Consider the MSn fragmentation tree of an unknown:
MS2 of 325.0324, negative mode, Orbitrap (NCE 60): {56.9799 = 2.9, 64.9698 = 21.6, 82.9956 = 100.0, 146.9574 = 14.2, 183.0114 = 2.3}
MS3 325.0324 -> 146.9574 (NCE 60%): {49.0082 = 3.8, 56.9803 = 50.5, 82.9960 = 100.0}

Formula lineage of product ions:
C13H13N2O4S2- -(C9H10N2O2)-> C4H3O2S2-
Adduct	[M-H]-
Formula	C13H14N2O4S2
Smiles	CC(C(=O)O)N(Cc1cccnc1)S(=O)(=O)c1ccsc1
